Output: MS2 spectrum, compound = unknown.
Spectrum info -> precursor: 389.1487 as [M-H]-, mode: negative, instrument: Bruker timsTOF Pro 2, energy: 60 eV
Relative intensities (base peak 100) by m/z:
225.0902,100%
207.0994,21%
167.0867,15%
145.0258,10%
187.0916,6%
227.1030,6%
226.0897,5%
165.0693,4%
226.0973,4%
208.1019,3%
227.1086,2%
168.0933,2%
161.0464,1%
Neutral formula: C21H21F3N2O2. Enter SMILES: NC(=O)c1cccc(NC(=O)C2(c3cccc(C(F)(F)F)c3)CCCCC2)c1.
